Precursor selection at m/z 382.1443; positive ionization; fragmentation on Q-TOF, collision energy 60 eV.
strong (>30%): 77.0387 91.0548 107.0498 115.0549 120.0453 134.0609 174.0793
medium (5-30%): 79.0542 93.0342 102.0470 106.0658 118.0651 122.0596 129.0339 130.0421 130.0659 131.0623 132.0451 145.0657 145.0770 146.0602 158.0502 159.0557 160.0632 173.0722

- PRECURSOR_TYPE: [M+H]+
- Candidate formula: C17H23N3O5S
- Proposed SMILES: CCC(C)CC(NS(=O)(=O)c1cnn(-c2ccccc2OC)c1)C(=O)O
